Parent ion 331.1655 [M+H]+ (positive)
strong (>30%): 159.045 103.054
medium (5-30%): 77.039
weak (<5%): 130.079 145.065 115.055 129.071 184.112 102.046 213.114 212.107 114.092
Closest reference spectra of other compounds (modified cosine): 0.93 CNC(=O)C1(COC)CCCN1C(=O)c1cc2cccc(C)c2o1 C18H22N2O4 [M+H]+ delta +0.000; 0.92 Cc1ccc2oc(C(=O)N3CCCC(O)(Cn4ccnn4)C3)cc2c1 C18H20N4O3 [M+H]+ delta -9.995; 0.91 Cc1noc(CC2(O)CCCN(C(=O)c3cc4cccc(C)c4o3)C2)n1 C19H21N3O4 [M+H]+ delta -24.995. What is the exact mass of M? 330.1580. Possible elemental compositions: C18H28ClFS (-0.6 ppm), C18H22N2O4 (+0.8 ppm), C8H24Cl2N10 (+6.0 ppm), C14H18N8O2 (+8.9 ppm); 48 CHNOPSFCl formulas within 10 ppm. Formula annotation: C18H22N2O4. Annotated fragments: 159.045 C10H7O2+, 103.054 C8H7+, 77.039 C6H5+. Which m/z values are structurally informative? 77.039 = phenyl. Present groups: amide, methoxy, benzene ring, pyrrolidine, furan. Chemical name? 2-(methoxymethyl)-N-methyl-1-(5-methyl-1-benzofuran-2-carbonyl)pyrrolidine-2-carboxamide. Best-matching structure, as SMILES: CNC(=O)C1(COC)CCCN1C(=O)c1cc2cc(C)ccc2o1. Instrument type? Bruker timsTOF Pro 2. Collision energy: 60 eV. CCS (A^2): 179.5.
